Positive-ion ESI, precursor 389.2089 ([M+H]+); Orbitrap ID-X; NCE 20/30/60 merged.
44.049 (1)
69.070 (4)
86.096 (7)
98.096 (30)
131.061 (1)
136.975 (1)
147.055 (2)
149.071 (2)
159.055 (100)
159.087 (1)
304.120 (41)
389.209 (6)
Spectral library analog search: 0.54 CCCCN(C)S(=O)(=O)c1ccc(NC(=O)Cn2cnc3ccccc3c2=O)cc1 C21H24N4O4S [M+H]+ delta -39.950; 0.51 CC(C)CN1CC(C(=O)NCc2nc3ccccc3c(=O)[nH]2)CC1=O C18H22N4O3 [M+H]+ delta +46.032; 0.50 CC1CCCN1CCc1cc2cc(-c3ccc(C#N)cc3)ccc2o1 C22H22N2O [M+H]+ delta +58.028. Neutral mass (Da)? 388.2012. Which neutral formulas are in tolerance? C22H24N6O (+1.2 ppm), C12H30F2N8S2 (+3.4 ppm), C16H34F2N2O2S2 (-3.5 ppm), C21H29ClN4O (-3.5 ppm), C14H28F4N6S (-4.1 ppm); 42 CHNOPSFCl formulas within 5 ppm. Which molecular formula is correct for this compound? C22H24N6O. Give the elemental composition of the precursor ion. C22H25N6O+. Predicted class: Organoheterocyclic compounds / Benzimidazoles. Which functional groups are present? amide; tertiary amine; benzene ring; pyrrolidine; imidazole; pyrazole. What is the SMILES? O=C(Nc1ccc2nc(CN3CCCC3C)[nH]c2c1)c1ccc2c(cnn2C)c1.
